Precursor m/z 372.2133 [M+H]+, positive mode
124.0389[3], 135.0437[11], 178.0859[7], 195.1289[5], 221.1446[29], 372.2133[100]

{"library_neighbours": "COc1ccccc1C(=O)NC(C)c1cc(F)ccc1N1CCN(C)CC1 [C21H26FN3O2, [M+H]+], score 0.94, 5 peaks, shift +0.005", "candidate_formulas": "C23H27F2NO (-0.1 ppm), C16H35FNO3PS (+0.3 ppm), C15H29ClF3N5 (-0.9 ppm), C18H25N7O2 (-2.6 ppm), C18H27F6N (+3.4 ppm); 24 CHNOPSFCl formulas within 5 ppm", "formula": "C18H25N7O2", "smiles": "CC(CO)(CO)Cn1cnc2c(N3CCCC(c4ccn[nH]4)C3)ncnc21", "instrument": "Orbitrap ID-X", "collision_energy": "NCE 20"}
